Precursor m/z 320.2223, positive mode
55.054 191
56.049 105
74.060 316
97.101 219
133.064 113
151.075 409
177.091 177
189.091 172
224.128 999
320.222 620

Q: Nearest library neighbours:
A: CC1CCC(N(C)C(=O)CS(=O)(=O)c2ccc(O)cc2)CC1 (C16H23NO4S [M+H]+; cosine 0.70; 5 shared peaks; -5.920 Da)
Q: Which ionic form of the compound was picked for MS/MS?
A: [M+H]+
Q: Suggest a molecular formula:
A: C19H29NO3
Q: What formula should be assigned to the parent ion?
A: C19H30NO3+
Q: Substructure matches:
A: ketone; alcohol; secondary amine; benzene ring
Q: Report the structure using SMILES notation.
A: CCC(=O)c1ccc(OCC(O)CNC2CCCCCC2)cc1
Q: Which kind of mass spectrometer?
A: Orbitrap ID-X
Q: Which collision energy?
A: NCE 30
